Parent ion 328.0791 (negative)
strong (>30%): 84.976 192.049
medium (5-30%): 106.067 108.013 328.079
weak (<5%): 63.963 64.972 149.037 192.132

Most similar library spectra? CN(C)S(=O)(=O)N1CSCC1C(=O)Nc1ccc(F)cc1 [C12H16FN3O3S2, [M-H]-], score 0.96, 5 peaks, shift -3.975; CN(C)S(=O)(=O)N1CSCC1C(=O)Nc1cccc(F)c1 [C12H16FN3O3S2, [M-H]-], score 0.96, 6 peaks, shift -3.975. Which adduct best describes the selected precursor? [M-H]-. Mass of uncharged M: 329.0868. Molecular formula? C13H19N3O3S2. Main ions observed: 192.049 C10H10NOS-, 106.067 C7H8N-, 84.976 C3HOS-. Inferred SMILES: c1ccc(C)cc1NC(=O)C1CSCN1S(=O)(=O)N(C)C. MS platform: Bruker timsTOF Pro 2. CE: 20/40/60 eV combined. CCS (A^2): 174.6.
